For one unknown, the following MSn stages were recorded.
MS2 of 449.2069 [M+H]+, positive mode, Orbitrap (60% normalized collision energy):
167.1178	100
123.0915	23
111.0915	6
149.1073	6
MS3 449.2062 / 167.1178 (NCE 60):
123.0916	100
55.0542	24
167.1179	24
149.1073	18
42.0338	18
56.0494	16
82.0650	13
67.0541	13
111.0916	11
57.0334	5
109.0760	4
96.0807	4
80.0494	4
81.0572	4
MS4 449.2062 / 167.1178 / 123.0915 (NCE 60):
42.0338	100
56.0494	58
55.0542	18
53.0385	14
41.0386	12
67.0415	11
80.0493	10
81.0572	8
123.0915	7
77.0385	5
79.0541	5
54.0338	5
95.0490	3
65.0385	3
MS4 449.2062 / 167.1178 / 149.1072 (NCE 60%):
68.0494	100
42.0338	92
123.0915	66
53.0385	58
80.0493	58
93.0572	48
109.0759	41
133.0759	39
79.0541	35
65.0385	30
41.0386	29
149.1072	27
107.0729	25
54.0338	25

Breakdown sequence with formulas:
C26H29N2O5+, minus C17H14O4 gives C9H15N2O+, minus C2H4O gives C7H11N2+
C26H29N2O5+, minus C17H14O4 gives C9H15N2O+, minus H2O gives C9H13N2+
1. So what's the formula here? C26H28N2O5
2. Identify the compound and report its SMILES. Cc1cc(C)cc(Oc2coc3cc(OCC(O)Cn4nc(C)c(C)c4C)ccc3c2=O)c1
